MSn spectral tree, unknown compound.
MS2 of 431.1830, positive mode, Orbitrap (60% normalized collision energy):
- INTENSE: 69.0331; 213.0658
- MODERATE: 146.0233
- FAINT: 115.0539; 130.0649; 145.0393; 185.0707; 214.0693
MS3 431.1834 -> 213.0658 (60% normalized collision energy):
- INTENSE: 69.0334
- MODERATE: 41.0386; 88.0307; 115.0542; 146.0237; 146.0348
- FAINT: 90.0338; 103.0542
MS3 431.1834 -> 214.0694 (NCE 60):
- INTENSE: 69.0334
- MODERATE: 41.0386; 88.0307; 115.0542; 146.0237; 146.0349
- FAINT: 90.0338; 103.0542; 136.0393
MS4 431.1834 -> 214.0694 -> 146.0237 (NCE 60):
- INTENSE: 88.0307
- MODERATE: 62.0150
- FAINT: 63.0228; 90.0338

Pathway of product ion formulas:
C23H23N6O3+ -(C11H14N4O)-> C12H9N2O2+
ADDUCT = [M+H]+
FORMULA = C23H22N6O3
NAME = 1-[4-(5-CYCLOPROPYL-1,2,4-OXADIAZOL-3-YL)BENZOYL]-4-{[1,3]OXAZOLO[4,5-B]PYRIDIN-2-YL}-1,4-DIAZEPANE
SMILES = O=C(c1ccc(-c2noc(C3CC3)n2)cc1)N1CCCN(c2nc3ncccc3o2)CC1
